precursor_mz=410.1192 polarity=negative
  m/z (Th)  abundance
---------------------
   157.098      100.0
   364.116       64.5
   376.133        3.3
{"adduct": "[M+HCOO]-", "neutral_mass": "365.1232", "formula": "C17H23N3O2S2", "precursor_ion": "C18H24N3O4S2-", "fragments": "364.116 C17H22N3O2S2-; 157.098 C7H13N2O2-", "smiles": "Cc1nc(-c2ccc(CCNC(=O)CNC(=O)C(C)(C)C)s2)cs1", "instrument": "Bruker timsTOF Pro 2", "collision_energy": "20 eV", "ccs": "215.2"}
